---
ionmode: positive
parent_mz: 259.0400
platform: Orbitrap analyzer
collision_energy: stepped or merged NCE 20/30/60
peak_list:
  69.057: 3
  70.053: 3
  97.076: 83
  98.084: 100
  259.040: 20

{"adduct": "[M+H]+", "candidate_formulas": "C7H15O6PS (+0.1 ppm), C11H12Cl2N2O (+0.2 ppm), C10H12ClN2O2P (+0.9 ppm); 20 CHNOPSFCl formulas within 5 ppm", "formula": "C11H12Cl2N2O", "precursor_ion": "C11H13Cl2N2O+", "smiles": "CC(Oc1c(Cl)cccc1Cl)C1=NCCN1", "name": "Lofexidine"}
